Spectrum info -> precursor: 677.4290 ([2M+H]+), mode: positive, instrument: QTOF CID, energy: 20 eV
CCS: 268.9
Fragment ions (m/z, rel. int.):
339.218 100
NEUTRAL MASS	338.2107
FORMULA	C20H26N4O
